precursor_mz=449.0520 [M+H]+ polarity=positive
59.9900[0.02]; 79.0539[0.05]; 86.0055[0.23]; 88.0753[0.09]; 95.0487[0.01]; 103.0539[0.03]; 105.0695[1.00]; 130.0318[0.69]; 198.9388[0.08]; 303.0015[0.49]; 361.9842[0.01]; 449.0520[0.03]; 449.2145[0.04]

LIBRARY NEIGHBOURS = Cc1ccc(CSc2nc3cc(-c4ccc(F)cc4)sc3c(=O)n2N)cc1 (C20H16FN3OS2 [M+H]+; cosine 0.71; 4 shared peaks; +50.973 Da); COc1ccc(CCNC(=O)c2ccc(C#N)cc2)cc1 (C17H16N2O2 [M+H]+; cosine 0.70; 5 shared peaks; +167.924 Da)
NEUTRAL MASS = 448.0456
FORMULA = C20H21BrN2O3S
FRAGMENTS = 303.0015 C15H12BrO2+, 130.0318 C5H8NOS+, 105.0695 C8H9+, 88.0753 C4H10NO+, 86.0055 C3H4NS+
NAME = 3-bromo-N-(4-morpholinylcarbothioyl)-4-(2-phenylethoxy)benzamide
SMILES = O=C(NC(=S)N1CCOCC1)c1ccc(OCCc2ccccc2)c(Br)c1
INSTRUMENT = Orbitrap ID-X
COLLISION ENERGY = NCE 20/30/60 merged
